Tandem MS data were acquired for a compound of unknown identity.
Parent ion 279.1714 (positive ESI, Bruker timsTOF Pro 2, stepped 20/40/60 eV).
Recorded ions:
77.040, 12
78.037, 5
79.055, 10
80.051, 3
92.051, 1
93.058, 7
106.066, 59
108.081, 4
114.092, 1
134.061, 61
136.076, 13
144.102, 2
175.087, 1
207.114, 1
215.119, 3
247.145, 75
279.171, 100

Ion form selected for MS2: [M+H]+. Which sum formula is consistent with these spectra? C15H22N2O3. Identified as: 3-ethyl-5-[(2S,4S)-4-methoxy-2-(methoxymethyl)pyrrolidine-1-carbonyl]pyridine. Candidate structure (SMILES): CCc1cncc(C(=O)N2CC(OC)CC2COC)c1.
